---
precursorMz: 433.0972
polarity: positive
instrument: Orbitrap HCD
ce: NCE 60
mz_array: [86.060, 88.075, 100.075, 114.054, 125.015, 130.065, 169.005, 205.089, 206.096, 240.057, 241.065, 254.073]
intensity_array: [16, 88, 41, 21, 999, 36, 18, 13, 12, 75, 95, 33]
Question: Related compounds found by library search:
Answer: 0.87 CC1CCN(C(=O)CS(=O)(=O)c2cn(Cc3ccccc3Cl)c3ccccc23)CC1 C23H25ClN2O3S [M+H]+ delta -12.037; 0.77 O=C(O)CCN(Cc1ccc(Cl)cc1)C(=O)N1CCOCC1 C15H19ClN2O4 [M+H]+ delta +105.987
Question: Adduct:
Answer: [M+H]+
Question: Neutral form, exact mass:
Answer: 432.0911
Question: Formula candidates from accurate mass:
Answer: C30H12N2O2 (+0.1 ppm), C21H21ClN2O4S (-2.6 ppm), C28H17O3P (-3.7 ppm), C10H17F5N4O9 (-3.8 ppm); 156 CHNOPSFCl formulas within 5 ppm
Question: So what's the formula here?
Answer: C21H21ClN2O4S
Question: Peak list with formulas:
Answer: 240.057 C15H11ClN+, 130.065 C9H8N+, 125.015 C7H6Cl+, 100.075 C5H10NO+, 88.075 C4H10NO+
Question: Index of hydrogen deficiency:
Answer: 12
Question: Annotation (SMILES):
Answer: O=C(CS(=O)(=O)c1cn(Cc2ccc(Cl)cc2)c2ccccc12)N1CCOCC1
